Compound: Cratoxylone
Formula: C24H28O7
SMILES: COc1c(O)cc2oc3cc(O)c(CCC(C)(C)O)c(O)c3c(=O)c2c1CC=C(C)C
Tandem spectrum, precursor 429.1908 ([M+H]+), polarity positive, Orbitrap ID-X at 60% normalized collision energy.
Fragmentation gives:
above 30% of base peak: 271.060 [C15H11O5+], 284.032 [C15H8O6+], 297.040 [C16H9O6+], 299.055 [C16H11O6+], 337.107 [C20H17O5+], 355.117 [C20H19O6+]
5-30%: 272.068 [C15H12O5+], 285.039 [C15H9O6+], 307.060 [C18H11O5+], 311.055 [C17H11O6+], 322.084 [C19H14O5+], 325.071 [C18H13O6+]
